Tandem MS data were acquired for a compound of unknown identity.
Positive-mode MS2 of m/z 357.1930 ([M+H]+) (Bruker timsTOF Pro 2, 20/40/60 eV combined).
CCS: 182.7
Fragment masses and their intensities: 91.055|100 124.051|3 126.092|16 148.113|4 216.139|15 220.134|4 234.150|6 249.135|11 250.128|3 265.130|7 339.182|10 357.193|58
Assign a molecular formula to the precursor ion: C19H25N4O3+. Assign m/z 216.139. C14H18NO+. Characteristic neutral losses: H2O (water) to 339.182, C7H8 (toluene) to 265.130. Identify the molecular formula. C19H24N4O3. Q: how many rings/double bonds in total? 10. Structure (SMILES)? CC1COCC(CO)(CNC(=O)c2ncccn2)N1Cc1ccccc1.
